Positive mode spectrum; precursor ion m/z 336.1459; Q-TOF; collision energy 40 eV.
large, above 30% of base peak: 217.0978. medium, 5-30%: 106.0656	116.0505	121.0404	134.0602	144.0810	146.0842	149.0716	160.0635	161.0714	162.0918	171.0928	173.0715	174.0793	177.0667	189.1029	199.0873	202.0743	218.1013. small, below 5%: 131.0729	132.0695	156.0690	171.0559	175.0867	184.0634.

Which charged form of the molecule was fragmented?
[M+H]+
Molecular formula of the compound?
C18H17N5O2
SMILES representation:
CCc1cc(C(=O)Nc2ccncc2C#N)c2c(C(C)C)noc2n1
